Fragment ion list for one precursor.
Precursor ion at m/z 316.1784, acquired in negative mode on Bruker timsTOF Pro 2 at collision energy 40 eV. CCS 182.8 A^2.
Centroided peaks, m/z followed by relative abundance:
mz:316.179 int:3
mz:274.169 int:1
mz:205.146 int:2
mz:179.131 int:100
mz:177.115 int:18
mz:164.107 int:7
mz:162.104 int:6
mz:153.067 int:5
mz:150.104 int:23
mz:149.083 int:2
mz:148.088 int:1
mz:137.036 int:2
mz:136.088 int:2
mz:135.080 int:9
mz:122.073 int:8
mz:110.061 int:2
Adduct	[M-H]-
Precursor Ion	C16H22N5O2-
Formula	C16H23N5O2
Groups	amide; piperidine
Smiles	CCc1nc(C2CCN(C(=O)c3c(C)noc3CC)CC2)n[nH]1
